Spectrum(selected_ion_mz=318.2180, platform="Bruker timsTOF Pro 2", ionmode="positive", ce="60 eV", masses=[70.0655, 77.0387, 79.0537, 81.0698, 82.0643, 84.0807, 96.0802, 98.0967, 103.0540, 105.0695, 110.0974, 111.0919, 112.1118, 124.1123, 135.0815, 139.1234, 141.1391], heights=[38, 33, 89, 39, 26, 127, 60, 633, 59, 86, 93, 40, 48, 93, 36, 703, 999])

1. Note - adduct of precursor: [M+H]+
2. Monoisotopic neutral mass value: 317.2103
3. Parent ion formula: C18H28N3O2+
4. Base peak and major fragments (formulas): 141.1391 C8H17N2+, 139.1234 C8H15N2+, 98.0967 C6H12N+
5. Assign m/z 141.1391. C8H17N2+
6. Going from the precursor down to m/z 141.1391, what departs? C10H11NO2
7. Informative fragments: 84.0807 = tetrahydropyridinium (piperidine type)
8. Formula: C18H27N3O2
9. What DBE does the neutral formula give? 7
10. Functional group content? methoxy, tertiary amine, urea, benzene ring, piperidine, piperazine
11. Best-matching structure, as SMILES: COc1ccccc1CCNC(=O)N1CCN2CCCCC2C1
